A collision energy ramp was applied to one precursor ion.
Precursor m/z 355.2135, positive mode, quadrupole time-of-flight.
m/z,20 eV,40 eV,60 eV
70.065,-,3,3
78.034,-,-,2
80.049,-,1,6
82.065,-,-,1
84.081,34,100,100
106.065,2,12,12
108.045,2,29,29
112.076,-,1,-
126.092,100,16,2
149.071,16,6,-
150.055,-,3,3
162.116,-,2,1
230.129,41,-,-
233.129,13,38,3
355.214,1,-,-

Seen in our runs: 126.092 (C7H12NO+) tops the low-energy scan, 84.081 (C5H10N+) tops the high-energy scan.
Precursor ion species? [M+H]+
Which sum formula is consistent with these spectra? C20H26N4O2
Compound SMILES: N(C(=O)c1ccc(C2CCCCN2C(C)=O)n1C)C(C)c1ccccn1
